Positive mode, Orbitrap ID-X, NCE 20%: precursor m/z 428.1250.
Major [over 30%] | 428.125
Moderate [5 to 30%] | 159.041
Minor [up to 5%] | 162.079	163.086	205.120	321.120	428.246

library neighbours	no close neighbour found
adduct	[M+H]+
formula	C19H20F3N3O3S
smiles	Cc1nn(CCNS(=O)(=O)Cc2ccc(C(F)(F)F)cc2)c(C)c1-c1ccco1
